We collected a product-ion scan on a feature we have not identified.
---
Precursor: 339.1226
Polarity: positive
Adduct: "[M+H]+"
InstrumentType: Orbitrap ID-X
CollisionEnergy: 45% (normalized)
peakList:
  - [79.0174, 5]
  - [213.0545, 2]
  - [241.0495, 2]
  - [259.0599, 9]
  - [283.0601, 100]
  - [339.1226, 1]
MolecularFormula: C20H18O5
Class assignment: Phenylpropanoids and polyketides > Isoflavonoids
What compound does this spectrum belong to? Lupiwighteone
Structural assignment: CC(C)=CCc1c(O)cc(O)c2c(=O)c(-c3ccc(O)cc3)coc12
It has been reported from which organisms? Glycyrrhiza uralensis, Vigna angularis, Glycyrrhiza inflata, among others
